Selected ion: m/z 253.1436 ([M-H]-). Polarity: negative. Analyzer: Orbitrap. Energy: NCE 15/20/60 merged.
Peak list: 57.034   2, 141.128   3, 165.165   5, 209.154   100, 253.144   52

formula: C14H22O4
fragments: 209.154 C13H21O2-; 165.165 C12H21-
neutral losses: CO2 (carbon dioxide) to 209.154
rdbe: 4
class: Gamma butyrolactones
name: 3-Furancarboxylic acid, tetrahydro-4-methylene-2-octyl-5-oxo-, (2R,3S)-rel-
smiles: C(=O)(O)C1C(=C)C(=O)OC1CCCCCCCC
